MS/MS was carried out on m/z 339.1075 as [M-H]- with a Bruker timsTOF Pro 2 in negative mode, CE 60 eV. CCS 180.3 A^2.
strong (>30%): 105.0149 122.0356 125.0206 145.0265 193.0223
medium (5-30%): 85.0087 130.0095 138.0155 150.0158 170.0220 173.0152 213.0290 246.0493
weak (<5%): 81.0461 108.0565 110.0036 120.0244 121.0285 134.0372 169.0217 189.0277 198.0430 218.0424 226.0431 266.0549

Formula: C15H15F3N4O2
Smiles: CNC(=O)Cn1nc(NC(=O)c2ccc(C(F)F)c(F)c2)cc1C
